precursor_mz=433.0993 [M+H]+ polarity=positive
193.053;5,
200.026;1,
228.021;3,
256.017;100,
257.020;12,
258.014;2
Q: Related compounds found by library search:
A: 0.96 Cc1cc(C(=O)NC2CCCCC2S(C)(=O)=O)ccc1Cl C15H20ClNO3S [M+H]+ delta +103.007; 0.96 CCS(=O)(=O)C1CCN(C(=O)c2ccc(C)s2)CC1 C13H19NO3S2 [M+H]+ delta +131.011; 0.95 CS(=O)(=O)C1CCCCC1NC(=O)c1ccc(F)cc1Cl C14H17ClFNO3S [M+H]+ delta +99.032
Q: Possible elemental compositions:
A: C21H21ClN2O4S (+2.2 ppm), C15H13F5N8S (+3.7 ppm), C24H14F6O (-6.6 ppm), C11H23Cl2N8O4P (-8.5 ppm); 311 CHNOPSFCl formulas within 10 ppm
Q: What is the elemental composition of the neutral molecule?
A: C21H21ClN2O4S
Q: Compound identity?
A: 2-chloro-6-{3-[3-(methanesulfonylmethyl)piperidine-1-carbonyl]phenoxy}benzonitrile
Q: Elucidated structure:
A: CS(=O)(=O)CC1CCCN(C(=O)c2cccc(Oc3cccc(Cl)c3C#N)c2)C1
Q: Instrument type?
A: Bruker timsTOF Pro 2
Q: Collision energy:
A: 40 eV
Q: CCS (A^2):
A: 197.2
